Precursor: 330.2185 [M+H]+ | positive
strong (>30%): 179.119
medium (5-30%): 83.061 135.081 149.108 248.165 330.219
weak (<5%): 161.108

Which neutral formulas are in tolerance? C16H28FN3O3 (-0.7 ppm), C19H27N3O2 (+2.7 ppm), C14H28ClN7 (+5.3 ppm), C12H24FN9O (+7.4 ppm), C24H27N (-9.5 ppm); 19 CHNOPSFCl formulas within 10 ppm. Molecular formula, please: C19H27N3O2. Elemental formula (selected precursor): C19H28N3O2+. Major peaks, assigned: 248.165 C15H22NO2+, 179.119 C10H15N2O+, 149.108 C9H13N2+, 135.081 C9H11O+, 83.061 C4H7N2+. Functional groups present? methoxy, secondary amine, benzene ring, imidazole. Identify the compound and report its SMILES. n1(C)ccnc1C(NCc1ccc(C)c(OC)c1)C1CCOCC1. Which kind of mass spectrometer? Bruker timsTOF Pro 2. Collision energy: 20 eV. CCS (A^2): 178.7.
